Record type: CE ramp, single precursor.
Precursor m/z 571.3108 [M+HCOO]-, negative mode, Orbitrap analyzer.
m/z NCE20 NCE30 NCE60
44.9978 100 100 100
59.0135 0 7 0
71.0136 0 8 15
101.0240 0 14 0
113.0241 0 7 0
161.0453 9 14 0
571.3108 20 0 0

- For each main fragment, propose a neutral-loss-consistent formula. 161.0453 C6H9O5-; 101.0240 C4H5O3-; 71.0136 C3H3O2-; 44.9978 CHO2-
- MolecularFormula: C28H46O9
- What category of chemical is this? Lipids and lipid-like molecules > Prenol lipids > Terpene glycosides
- Predicted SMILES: CC(=O)OC(COC1OC(CO)C(O)C(O)C1O)C1(C)C=C2CCC3C(C)(C)C(O)CCC3(C)C2CC1
